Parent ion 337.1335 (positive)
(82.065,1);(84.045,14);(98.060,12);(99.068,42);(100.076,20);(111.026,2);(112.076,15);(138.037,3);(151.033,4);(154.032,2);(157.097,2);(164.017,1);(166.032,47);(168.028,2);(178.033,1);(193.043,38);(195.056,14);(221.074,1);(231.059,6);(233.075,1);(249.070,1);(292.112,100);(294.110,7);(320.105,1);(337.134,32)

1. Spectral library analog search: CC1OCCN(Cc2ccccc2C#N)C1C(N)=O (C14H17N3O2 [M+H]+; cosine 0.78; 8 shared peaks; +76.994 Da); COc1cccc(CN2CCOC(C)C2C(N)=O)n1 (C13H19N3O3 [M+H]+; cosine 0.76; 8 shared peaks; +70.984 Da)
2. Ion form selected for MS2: [M+H]+
3. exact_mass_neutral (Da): 336.1256
4. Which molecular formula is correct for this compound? C15H20N4O3S
5. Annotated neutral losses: CH3NO (formamide (or NH3 + CO)) to 292.112
6. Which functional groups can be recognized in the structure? amide, tertiary amine, morpholine, thiophene, pyrimidine
7. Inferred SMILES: Cc1sc2nc(CN3CCOC(C)C3C(N)=O)[nH]c(=O)c2c1C
8. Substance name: (2R,3S)-4-({5,6-dimethyl-4-oxo-3H,4H-thieno[2,3-d]pyrimidin-2-yl}methyl)-2-methylmorpholine-3-carboxamide
9. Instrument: Bruker timsTOF Pro 2
10. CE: stepped 20/40/60 eV
11. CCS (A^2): 176.1
